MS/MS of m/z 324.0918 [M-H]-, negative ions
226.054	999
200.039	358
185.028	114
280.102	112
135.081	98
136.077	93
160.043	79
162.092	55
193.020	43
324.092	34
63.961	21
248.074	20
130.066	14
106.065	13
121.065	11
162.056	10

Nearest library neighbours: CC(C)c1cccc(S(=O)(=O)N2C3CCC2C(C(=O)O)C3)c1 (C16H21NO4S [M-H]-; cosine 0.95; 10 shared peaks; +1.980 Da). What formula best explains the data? C15H19NO5S. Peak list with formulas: 226.054 C10H12NO3S-, 200.039 C8H10NO3S-, 185.028 C8H9O3S-. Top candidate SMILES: C12CCC(C(C(=O)O)C1)N2S(=O)(=O)c1cccc(COC)c1. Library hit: 7-[3-(methoxymethyl)benzenesulfonyl]-7-azabicyclo[2.2.1]heptane-2-carboxylic acid. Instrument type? Bruker timsTOF Pro 2. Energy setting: 40 eV. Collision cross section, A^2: 245.1.
